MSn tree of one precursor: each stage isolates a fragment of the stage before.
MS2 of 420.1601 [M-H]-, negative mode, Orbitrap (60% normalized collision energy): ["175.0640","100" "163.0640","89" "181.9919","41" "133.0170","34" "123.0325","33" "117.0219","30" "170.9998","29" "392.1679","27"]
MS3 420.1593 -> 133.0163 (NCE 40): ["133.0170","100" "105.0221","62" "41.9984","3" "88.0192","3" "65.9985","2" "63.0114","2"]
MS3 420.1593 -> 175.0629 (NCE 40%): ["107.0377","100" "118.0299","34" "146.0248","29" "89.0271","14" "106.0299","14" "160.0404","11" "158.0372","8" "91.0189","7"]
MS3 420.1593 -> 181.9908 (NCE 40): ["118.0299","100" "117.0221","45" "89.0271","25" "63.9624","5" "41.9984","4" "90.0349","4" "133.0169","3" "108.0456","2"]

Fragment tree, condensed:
C20H26N3O5S- -(C13H23N2O3S)-> C7H3NO2-
C20H26N3O5S- -(C10H17N2O3S)-> C10H9NO2-
C20H26N3O5S- -(C13H22N2O2)-> C7H4NO3S-
1. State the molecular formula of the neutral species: C20H27N3O5S
2. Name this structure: 2-ETHYL-6-{[4-(PYRROLIDINE-1-CARBONYL)PIPERIDIN-1-YL]SULFONYL}-3,4-DIHYDRO-2H-1,4-BENZOXAZIN-3-ONE
3. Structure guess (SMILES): CCC1Oc2ccc(S(=O)(=O)N3CCC(C(=O)N4CCCC4)CC3)cc2NC1=O
